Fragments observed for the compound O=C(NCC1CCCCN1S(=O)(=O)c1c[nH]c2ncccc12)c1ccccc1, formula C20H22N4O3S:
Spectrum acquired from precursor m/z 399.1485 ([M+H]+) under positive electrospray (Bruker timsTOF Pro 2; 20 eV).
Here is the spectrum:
399.149  100 C20H23N4O3S+, 219.150  54 C13H19N2O+, 201.139  41 C13H17N2+, 98.097  17 C6H12N+, 278.097  10 C13H16N3O2S+, 202.133  7, 105.034  7 C7H5O+, 181.007  6 C7H5N2O2S+, 210.034  3.
